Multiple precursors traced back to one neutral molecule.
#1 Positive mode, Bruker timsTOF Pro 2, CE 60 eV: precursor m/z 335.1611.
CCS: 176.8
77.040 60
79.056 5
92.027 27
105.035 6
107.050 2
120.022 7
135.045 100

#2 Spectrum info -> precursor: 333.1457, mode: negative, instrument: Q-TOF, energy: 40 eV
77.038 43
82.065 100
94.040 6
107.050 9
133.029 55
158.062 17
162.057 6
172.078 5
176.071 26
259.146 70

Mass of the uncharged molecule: 334.1538 from 335.1611 as [M+H]+, 334.1530 from 333.1457 as [M-H]-.
Candidate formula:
C17H22N2O5
For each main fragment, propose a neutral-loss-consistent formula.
from the [M+H]+ precursor, 135.045 C8H7O2+, 120.022 C7H4O2+, 105.035 C7H5O+, 92.027 C6H4O+, 77.040 C6H5+
SMILES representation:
COc1ccccc1C(=O)N1CCN(C2(C(=O)O)CCOC2)CC1
Annotated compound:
3-[4-(2-methoxybenzoyl)piperazin-1-yl]oxolane-3-carboxylic acid
